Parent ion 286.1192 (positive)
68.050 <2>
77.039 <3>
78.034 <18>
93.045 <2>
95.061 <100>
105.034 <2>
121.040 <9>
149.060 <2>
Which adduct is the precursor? [M+H]+. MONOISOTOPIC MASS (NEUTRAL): 285.1113. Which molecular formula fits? C15H15N3O3. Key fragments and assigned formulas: 121.040 C6H5N2O+; 95.061 C5H7N2+; 78.034 C5H4N+. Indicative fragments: 77.039 = phenyl. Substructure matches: urea; benzene ring; pyridine. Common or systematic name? 3-[(2,3-dihydro-1,4-benzodioxin-5-yl)methyl]-1-(pyridin-4-yl)urea. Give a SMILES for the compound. O=C(NCc1cccc2c1OCCO2)Nc1ccncc1. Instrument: Bruker timsTOF Pro 2. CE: 60 eV. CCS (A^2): 170.9.
